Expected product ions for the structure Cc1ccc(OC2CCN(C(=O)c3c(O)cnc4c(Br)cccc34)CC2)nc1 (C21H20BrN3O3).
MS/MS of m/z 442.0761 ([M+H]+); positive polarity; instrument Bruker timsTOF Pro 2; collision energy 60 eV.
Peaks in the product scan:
strong (>30%): 205.961 221.955 249.950
medium (5-30%): 84.082 92.050 110.061 193.961
weak (<5%): 143.037 223.970 253.098
CCS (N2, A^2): 192.9
